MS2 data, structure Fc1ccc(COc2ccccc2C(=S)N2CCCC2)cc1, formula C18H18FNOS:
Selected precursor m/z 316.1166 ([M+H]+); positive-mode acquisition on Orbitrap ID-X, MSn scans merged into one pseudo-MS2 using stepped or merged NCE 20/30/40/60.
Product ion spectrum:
316.116: 22
109.045: 100
89.038: 3
83.029: 42
63.023: 10
59.029: 7
57.013: 21
